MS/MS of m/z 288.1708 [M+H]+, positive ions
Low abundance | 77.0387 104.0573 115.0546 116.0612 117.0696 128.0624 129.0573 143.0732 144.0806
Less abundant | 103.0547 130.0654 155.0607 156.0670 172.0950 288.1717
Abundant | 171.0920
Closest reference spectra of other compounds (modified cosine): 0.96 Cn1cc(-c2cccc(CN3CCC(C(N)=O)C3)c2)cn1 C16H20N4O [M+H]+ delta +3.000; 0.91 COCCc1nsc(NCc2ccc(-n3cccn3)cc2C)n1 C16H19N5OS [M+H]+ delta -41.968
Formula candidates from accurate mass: C16H21N3O2 (+0.5 ppm), C11H24F3N3S (-2.7 ppm), C9H18FN9O (+5.9 ppm), C10H23F2N3O4 (-7.4 ppm), C14H20F3N3 (+9.0 ppm); 15 CHNOPSFCl formulas within 10 ppm
Anyone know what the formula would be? C16H21N3O2
Is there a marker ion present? 77.0387 = phenyl
Candidate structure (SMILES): Cn1cc(-c2cccc(CNC3(CO)CCOC3)c2)cn1
MS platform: Bruker timsTOF Pro 2
Collision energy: 20/40/60 eV combined
Collision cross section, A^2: 176.4
